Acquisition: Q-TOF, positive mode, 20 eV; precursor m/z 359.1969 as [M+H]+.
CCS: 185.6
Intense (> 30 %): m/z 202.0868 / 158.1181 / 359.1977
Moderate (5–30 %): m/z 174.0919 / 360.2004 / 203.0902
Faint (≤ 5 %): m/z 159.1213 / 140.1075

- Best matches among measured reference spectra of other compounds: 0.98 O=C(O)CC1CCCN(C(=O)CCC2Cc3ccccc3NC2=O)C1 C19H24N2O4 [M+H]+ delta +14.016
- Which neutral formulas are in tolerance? C20H26N2O4 (+1.0 ppm), C13H32ClN4O3P (-1.2 ppm), C20H26F4O (-6.6 ppm), C15H32F2N2OS2 (-7.8 ppm); 53 CHNOPSFCl formulas within 10 ppm
- From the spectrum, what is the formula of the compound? C20H26N2O4
- Which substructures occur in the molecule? carboxylic acid; amide; lactam; benzene ring; piperidine
- Output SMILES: O=C(O)CCC1CCCCN1C(=O)CCC1Cc2ccccc2NC1=O
